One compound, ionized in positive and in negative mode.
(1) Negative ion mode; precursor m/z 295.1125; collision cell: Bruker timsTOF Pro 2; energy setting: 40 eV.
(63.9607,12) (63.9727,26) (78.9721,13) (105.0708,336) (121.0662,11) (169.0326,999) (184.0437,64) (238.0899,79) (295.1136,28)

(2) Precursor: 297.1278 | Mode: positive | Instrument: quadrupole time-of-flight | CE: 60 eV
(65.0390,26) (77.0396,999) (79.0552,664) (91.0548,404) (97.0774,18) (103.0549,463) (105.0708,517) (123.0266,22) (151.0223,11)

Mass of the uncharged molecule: 296.1198 from 295.1125 as [M-H]-, 296.1205 from 297.1278 as [M+H]+.
Question: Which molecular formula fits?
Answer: C14H20N2O3S
Question: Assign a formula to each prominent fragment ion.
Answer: from the [M+H]+ precursor, 105.0708 C8H9+, 103.0549 C8H7+, 91.0548 C7H7+, 79.0552 C6H7+, 77.0396 C6H5+
Question: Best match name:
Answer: N-(4,4-dimethyl-2-oxopyrrolidin-3-yl)-2,5-dimethylbenzene-1-sulfonamide
Question: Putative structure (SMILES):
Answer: C1(NS(=O)(=O)c2cc(C)ccc2C)C(=O)NCC1(C)C
